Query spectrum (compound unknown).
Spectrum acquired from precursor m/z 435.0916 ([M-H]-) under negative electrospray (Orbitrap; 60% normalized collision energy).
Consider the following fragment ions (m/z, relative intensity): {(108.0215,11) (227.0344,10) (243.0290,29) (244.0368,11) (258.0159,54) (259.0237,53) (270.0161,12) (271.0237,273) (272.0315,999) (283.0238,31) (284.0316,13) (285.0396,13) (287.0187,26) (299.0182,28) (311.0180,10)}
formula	C20H20O11
smiles	OCC1OC(c2c(O)cc3oc4c(OC)c(O)ccc4c(=O)c3c2O)C(O)C(O)C1O
name	Irisxanthone
